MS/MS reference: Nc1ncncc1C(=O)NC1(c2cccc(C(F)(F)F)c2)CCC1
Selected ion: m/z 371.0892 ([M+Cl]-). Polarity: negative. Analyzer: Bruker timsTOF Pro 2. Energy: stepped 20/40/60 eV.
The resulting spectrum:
335.1124 100 C16H14F3N4O-
307.0815 54 C14H10F3N4O-
161.0466 11 C7H5N4O-
136.0522 6
291.0472 5
292.0560 4
94.0405 3 C4H4N3-
264.0722 3
145.0254 2
308.0802 2
